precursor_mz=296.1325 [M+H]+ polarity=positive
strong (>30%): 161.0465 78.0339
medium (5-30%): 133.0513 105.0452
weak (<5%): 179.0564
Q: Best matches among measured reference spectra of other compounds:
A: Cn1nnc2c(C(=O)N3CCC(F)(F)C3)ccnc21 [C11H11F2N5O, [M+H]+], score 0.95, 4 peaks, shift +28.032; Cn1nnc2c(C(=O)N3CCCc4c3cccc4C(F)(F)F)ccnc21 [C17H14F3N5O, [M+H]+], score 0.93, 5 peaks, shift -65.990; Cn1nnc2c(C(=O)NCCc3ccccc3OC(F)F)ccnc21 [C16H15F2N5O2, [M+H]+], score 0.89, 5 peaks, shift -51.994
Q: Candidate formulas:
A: C10H16F3N5O2 (-1.3 ppm), C13H15F2N5O (+2.6 ppm), C15H21NO3S (+3.4 ppm), C13H18FN5S (-5.0 ppm), C10H22ClN5OS (+6.3 ppm); 21 CHNOPSFCl formulas within 10 ppm
Q: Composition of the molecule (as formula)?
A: C13H15F2N5O
Q: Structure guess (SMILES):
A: Cn1nnc2c(C(=O)N3CCCCC3C(F)F)ccnc21
Q: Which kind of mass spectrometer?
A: Bruker timsTOF Pro 2
Q: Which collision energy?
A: 40 eV
Q: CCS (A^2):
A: 161.9
